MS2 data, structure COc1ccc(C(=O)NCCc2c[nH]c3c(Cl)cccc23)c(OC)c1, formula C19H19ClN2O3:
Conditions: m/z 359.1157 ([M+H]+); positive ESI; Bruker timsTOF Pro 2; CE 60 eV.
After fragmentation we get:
dominant: 122.0366	143.0735	165.0552. intermediate: 77.0386	79.0178	79.0541	92.0258	94.0413	107.0128	107.0494	109.0649	115.0545	117.0578	135.0446	142.0655	150.0317	178.0419. minor: 105.0335	116.0620	137.0599.
CCS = 180.9
